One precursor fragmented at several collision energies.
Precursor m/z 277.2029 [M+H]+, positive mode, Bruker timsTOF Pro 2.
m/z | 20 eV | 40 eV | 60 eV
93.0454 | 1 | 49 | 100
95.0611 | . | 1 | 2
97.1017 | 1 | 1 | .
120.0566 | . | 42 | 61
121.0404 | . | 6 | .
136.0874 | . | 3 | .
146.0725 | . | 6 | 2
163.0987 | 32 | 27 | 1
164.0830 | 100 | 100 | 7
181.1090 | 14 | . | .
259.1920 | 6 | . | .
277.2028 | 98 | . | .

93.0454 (C5H5N2+) becomes the base peak at high energy, while 164.0830 (C8H10N3O+) holds that role at low energy.
{"fragments": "181.1090 C8H13N4O+; 164.0830 C8H10N3O+; 163.0987 C8H11N4+; 120.0566 C6H6N3+; 93.0454 C5H5N2+", "formula": "C15H24N4O", "name": "N-[2-(cycloheptylamino)ethyl]-2-methylpyrimidine-4-carboxamide", "smiles": "C1CCCCC(NCCNC(=O)c2ccnc(C)n2)C1"}
